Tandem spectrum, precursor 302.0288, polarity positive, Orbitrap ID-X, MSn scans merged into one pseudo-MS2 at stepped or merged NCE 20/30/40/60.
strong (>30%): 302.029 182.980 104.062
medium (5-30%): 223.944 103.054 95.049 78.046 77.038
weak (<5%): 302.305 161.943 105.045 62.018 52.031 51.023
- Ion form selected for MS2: [M+H]+
- Exact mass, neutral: 301.0215
- Molecular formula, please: C14H12BrN3
- Calc. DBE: 10
- Write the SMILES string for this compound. N#Cc1cccnc1NCCc1ccc(Br)cc1
